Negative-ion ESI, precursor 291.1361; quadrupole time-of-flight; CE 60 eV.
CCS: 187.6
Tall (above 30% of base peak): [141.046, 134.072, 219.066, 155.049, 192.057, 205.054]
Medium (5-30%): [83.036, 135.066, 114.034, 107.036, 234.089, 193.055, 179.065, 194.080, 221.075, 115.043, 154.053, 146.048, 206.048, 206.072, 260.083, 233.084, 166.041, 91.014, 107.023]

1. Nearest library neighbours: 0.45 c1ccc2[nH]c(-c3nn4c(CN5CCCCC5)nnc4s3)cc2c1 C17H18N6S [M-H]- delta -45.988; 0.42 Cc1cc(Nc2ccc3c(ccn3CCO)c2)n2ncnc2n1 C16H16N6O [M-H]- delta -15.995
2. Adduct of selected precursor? [M-H]-
3. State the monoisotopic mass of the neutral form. 292.1436
4. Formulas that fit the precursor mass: C8H17F5N6 (-0.4 ppm), C16H16N6 (-0.9 ppm), C13H25O5P (-2.0 ppm), C15H20N2O4 (+3.7 ppm), C8H17FN8O3 (+8.9 ppm); 24 CHNOPSFCl formulas within 10 ppm
5. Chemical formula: C16H16N6
6. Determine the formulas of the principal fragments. 146.048 C6H4N5-, 115.043 C8H5N-, 114.034 C8H4N-
7. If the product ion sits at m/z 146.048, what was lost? C10H11N
8. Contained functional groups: aniline nitrogen; benzene ring; indole; pyrimidine
9. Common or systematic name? N-{5-propyl-[1,2,4]triazolo[1,5-a]pyrimidin-7-yl}-1H-indol-5-amine
10. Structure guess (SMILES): c1(Nc2ccc3[nH]ccc3c2)cc(CCC)nc2ncnn12
